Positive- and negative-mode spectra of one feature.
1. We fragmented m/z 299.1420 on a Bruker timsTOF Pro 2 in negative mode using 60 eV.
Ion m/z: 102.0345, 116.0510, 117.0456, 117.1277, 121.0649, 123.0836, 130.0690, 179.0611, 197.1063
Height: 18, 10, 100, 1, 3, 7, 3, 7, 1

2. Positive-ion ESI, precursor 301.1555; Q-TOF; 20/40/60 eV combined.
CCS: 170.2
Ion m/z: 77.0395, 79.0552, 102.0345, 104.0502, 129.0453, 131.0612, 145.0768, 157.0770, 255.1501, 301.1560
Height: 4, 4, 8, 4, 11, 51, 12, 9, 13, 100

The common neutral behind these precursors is 300.1493 from 299.1420 as [M-H]-; 300.1482 from 301.1555 as [M+H]+.
Q: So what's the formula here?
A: C17H20N2O3
Q: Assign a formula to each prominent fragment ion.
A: from the [M+H]+ precursor, 255.1501 C16H19N2O+, 157.0770 C10H9N2+, 145.0768 C9H9N2+, 131.0612 C8H7N2+, 129.0453 C8H5N2+
Q: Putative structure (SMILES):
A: N1(c2ccc(C#N)cc2)CCC(C2CCC(C(=O)O)O2)CC1
Q: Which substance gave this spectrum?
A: (2R,5S)-5-[1-(4-cyanophenyl)piperidin-4-yl]oxolane-2-carboxylic acid
